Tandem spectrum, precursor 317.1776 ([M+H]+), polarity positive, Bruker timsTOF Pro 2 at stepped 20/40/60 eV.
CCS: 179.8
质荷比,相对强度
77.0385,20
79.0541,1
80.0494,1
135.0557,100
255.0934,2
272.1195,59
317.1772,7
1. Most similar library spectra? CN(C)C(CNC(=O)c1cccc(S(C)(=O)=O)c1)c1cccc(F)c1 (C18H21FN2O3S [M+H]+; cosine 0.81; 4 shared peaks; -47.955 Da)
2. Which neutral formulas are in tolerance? C19H25ClN2 (-1.0 ppm), C17H21FN4O (+1.2 ppm), C12H27F2N2O3P (-7.6 ppm); 26 CHNOPSFCl formulas within 10 ppm
3. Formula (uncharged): C17H21FN4O
4. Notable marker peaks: 77.0385 = phenyl
5. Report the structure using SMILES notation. CN(C)C(CNC(=O)c1cc(C2CC2)[nH]n1)c1cccc(F)c1
